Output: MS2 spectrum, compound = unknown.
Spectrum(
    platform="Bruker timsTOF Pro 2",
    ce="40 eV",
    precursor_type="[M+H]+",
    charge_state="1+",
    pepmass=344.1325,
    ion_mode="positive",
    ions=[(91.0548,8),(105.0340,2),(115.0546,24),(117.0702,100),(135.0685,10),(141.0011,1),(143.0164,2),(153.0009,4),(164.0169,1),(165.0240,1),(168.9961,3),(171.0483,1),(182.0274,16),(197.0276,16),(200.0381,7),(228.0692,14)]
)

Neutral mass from [M+H]+: 344.1325 - 1.0073 = 343.1252 Da.
60 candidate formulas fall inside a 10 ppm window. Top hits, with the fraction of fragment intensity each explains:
C12H21N7OS2 +0.9 ppm, 100%
C14H16F3N5O2 -1.1 ppm, 100%
C19H21NO3S +2.9 ppm, 100%
Tie-break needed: C19H21NO3S = C12H21N7OS2 on fragment coverage. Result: C19H21NO3S (+2.9 ppm, RDBE 10).
So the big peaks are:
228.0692 C10H14NO3S+, loss of C9H8
197.0276 C9H9O3S+, loss of C10H13N
182.0274 C8H8NO2S+, loss of C11H14O
117.0702 C9H9+, loss of C10H13NO3S
115.0546 C9H7+, loss of C10H15NO3S
Pieces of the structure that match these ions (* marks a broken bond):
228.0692 *N(C)C(=O)c1cccc(S(=O)(=O)CC)c1
197.0276 *C(=O)c1cccc(S(=O)(=O)CC)c1
117.0702 *C1Cc2ccccc2C1
115.0546 *C1Cc2ccccc2C1
Result: N-(2,3-dihydro-1H-inden-2-yl)-3-(ethanesulfonyl)-N-methylbenzamide | C19H21NO3S | CCS(=O)(=O)c1cccc(C(=O)N(C)C2Cc3ccccc3C2)c1
